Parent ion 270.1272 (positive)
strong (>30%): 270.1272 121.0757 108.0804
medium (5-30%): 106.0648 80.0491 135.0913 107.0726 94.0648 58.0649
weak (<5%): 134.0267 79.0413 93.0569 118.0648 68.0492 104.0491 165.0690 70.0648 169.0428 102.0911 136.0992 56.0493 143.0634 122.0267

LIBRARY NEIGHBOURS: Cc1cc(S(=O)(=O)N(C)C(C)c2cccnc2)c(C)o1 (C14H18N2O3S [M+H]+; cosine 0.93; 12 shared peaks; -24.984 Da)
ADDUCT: [M+H]+
CANDIDATE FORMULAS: C12H19N3O2S (+0.5 ppm), C10H13F2N7 (-0.5 ppm), C11H21ClFNO3 (+1.9 ppm), C20H15N (-2.0 ppm), C7H14F3N7O (-4.7 ppm); 10 CHNOPSFCl formulas within 5 ppm
FORMULA: C12H19N3O2S
SMILES: CC(c1cccnc1)N(C)S(=O)(=O)N1CCCC1
INSTRUMENT: Orbitrap ID-X
COLLISION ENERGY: NCE 20/30/45/60 merged
